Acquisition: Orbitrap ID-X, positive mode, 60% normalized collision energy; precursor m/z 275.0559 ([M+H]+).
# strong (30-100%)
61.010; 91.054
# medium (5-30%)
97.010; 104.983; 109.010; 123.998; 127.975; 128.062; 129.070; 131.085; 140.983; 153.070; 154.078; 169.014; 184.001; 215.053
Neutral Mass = 274.0486
Candidate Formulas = C15H14OS2 (+0.1 ppm), C11H11FO7 (-0.9 ppm), C6H12ClFN4O5 (+2.2 ppm), C9H11ClF4N2O (-3.6 ppm); 22 CHNOPSFCl formulas within 5 ppm
Formula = C15H14OS2
Fragments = 153.070 C12H9+, 91.054 C7H7+, 61.010 C2H5S+
Smiles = c1ccccc1C=C1CCC(=C2SCCS2)C1=O
